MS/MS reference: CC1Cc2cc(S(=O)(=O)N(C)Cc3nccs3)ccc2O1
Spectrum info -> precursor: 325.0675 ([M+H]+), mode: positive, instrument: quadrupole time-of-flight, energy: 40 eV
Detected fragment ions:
strong (>30%): 133.066 [C9H9O+] 98.006 [C4H4NS+] 149.061
medium (5-30%): 197.027 [C9H9O3S+] 105.071 [C8H9+] 79.055 [C6H7+] 103.055 [C8H7+] 161.072 77.039 [C6H5+]
weak (<5%): 232.080 189.025 [C10H7NOS+] 127.034 [C5H7N2S+] 107.050 [C7H7O+]
